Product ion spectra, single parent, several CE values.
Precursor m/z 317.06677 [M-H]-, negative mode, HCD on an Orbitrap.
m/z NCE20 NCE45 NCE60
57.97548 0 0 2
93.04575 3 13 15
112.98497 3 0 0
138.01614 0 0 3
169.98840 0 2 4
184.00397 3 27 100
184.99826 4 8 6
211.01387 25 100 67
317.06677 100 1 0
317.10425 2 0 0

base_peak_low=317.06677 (C15H11F2N4S-); base_peak_high=184.00397 (C8H4F2NS-)
formula	C15H12F2N4S
smiles	c1(N2CC(Nc3nc4c(F)cc(F)cc4s3)C2)ccccn1
